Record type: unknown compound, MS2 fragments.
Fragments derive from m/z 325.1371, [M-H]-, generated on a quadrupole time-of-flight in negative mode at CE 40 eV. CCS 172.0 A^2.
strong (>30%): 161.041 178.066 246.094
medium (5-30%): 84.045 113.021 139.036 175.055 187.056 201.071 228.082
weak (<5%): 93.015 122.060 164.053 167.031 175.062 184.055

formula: C16H20F2N2O3
groups: amide; alcohol; benzene ring; piperidine; aryl fluoride
smiles: NC(=O)CC1(O)CCCN(C(=O)CCc2ccc(F)cc2F)C1
